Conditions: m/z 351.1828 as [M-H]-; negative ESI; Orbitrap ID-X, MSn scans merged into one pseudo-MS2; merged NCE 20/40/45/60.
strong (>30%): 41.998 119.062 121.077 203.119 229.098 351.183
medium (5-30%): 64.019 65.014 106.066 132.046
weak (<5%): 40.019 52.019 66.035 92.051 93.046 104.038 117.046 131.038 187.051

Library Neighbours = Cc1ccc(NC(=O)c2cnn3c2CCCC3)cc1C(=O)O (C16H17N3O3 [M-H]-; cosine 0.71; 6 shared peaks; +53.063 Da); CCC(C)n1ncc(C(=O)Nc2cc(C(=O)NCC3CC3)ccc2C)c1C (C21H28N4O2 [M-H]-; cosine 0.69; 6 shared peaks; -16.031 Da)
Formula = C20H24N4O2
Precursor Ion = C20H23N4O2-
Fragments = 229.098 C13H13N2O2-, 203.119 C12H15N2O-, 121.077 C7H9N2-, 119.062 C7H7N2-, 41.998 CNO-
Smiles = Cc1ccc(C(=O)NCC2CC2)cc1NC(=O)c1cnn2c1CCCC2
